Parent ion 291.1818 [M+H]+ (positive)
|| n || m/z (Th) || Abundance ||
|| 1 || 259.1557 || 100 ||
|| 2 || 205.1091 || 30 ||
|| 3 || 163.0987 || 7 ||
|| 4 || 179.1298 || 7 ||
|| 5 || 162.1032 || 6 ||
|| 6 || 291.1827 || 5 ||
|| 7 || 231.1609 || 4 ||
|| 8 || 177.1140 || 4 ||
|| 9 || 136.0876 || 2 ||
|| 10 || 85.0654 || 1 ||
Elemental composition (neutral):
C15H22N4O2
Which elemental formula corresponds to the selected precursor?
C15H23N4O2+
Fragment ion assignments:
259.1557 C14H19N4O+; 205.1091 C10H13N4O+; 179.1298 C9H15N4+; 163.0987 C8H11N4+; 162.1032 C9H12N3+
From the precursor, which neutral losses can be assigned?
CH4O (methanol) to 259.1557
Structure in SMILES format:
COC(C(=O)N1CCN(c2nccnc2C)CC1)C1CC1
Q: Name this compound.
2-cyclopropyl-2-methoxy-1-[4-(3-methylpyrazin-2-yl)piperazin-1-yl]ethan-1-one
Instrument:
Bruker timsTOF Pro 2
CE:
20 eV
CCS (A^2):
167.5
